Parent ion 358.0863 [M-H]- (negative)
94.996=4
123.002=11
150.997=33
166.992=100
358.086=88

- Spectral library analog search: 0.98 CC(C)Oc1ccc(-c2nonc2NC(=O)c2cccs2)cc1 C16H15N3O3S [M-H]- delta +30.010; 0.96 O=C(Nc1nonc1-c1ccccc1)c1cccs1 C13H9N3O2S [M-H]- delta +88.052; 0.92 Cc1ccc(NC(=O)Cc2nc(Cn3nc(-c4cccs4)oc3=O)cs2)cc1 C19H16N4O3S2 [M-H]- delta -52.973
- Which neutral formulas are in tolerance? C17H17N3O4S (-1.1 ppm), C19H18ClNO4 (+3.2 ppm), C13H20ClF2NO6 (-3.2 ppm), C10H14F5N7S (-4.4 ppm), C10H17ClF3N7S (+8.1 ppm); 108 CHNOPSFCl formulas within 10 ppm
- Best-fit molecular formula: C17H17N3O4S
- What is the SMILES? CCOc1ccc(-c2nonc2NC(=O)c2cccs2)cc1OCC
- MS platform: Bruker timsTOF Pro 2
- Energy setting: 20 eV
- Collision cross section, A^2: 196.2
